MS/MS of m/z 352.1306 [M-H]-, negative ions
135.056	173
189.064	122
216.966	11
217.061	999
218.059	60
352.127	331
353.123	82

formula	C19H19N3O4
precursor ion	C19H18N3O4-
smiles	COc1cccc(N2CC(C(=O)Nc3ccc(C(N)=O)cc3)CC2=O)c1
instrument	Bruker timsTOF Pro 2
collision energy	20 eV
ccs	199.9
